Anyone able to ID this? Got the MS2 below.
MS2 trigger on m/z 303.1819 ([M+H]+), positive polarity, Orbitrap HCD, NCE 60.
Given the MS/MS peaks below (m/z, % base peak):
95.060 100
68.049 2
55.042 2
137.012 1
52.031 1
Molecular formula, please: C16H22N4O2
Structure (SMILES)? COC1CC(COc2cccnc2)N(Cc2ccnn2C)C1
